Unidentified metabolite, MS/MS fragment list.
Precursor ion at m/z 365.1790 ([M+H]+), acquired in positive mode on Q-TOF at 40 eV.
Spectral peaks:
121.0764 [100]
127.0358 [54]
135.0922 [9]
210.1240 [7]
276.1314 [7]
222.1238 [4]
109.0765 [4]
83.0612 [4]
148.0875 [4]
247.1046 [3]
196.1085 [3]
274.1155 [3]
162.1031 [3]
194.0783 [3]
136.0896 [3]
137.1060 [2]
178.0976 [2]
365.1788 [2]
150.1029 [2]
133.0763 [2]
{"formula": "C18H22F2N4O2", "smiles": "COCC(=O)NC1CN(Cc2ccc(F)cc2F)CC1c1nccn1C"}
